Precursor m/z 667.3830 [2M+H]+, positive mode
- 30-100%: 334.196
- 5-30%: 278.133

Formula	C18H27N3OS
Fragments	334.196 C18H28N3OS+; 278.133 C14H20N3OS+
Groups	amide, tertiary amine, thioether, pyridine, pyrrolidine
Smiles	CN1C2CCC1CN(C(=O)c1ccnc(SC(C)(C)C)c1)CC2
Name	3-[2-(tert-butylsulfanyl)pyridine-4-carbonyl]-9-methyl-3,9-diazabicyclo[4.2.1]nonane
Instrument	Bruker timsTOF Pro 2
Collision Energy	stepped 20/40/60 eV
Ccs	259.4
